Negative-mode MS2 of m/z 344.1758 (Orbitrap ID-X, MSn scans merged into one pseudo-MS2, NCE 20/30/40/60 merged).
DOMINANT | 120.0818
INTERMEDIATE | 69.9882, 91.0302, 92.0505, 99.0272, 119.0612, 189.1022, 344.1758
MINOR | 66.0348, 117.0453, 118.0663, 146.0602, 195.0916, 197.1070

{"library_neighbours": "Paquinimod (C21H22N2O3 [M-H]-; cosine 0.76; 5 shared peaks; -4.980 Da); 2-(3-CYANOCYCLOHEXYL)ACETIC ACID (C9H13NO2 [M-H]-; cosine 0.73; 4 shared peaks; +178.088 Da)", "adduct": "[M-H]-", "neutral_mass": "345.1841", "formula": "C22H23N3O", "precursor_ion": "C22H22N3O-", "fragments": "189.1022 C11H13N2O-, 146.0602 C9H8NO-, 120.0818 C8H10N-, 119.0612 C7H7N2-, 92.0505 C6H6N-", "smiles": "Cc1ccc(NC(=O)N2CCn3cccc3C2c2ccccc2)cc1C"}
